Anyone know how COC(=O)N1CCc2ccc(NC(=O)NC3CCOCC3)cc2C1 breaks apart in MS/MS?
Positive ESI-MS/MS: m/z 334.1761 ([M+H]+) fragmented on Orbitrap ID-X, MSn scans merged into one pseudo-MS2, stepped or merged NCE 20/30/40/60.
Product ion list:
mz,intensity,formula
41.039,4,C3H5+
43.018,7,C2H3O+
55.054,11,C4H7+
57.070,13,C4H9+
67.054,20,C5H7+
85.065,24,C5H9O+
102.091,100,C5H12NO+
120.081,2,C8H10N+
128.049,2,C9H6N+
146.060,3,C9H8NO+
175.087,5,C10H11N2O+
201.066,4,C11H9N2O2+
233.092,6,C12H13N2O3+
334.176,7,C17H24N3O4+
